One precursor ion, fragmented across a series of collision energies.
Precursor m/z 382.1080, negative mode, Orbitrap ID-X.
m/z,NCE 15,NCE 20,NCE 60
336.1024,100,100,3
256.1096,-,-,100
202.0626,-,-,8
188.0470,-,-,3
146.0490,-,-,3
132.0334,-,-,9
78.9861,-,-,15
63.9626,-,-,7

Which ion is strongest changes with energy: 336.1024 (C15H18N3O4S-) at the low end, 256.1096 (C14H14N3O2-) at the high end.
- Adduct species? [M+HCOO]-
- Identify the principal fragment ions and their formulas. 336.1024 C15H18N3O4S-; 256.1096 C14H14N3O2-; 78.9861 CH3O2S-
- Formula: C15H19N3O4S
- Elucidated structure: CS(=O)(=O)C1CCCN(C(=O)c2ccc3[nH]c(=O)[nH]c3c2)CC1
